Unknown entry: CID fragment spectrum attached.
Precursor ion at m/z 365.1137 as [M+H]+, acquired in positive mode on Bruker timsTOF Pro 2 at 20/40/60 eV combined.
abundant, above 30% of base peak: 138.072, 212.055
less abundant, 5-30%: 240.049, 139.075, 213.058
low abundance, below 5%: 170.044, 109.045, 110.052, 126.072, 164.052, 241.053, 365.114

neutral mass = 364.1057
precursor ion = C18H19F2N2O2S+
fragments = 240.049 C11H11FNO2S+, 109.045 C7H6F+
formula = C18H18F2N2O2S
rdbe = 10
groups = amide, thioether, benzene ring, aryl fluoride
smiles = Cc1ccc(NC(=O)CSCC(=O)Nc2ccc(C)c(F)c2)cc1F
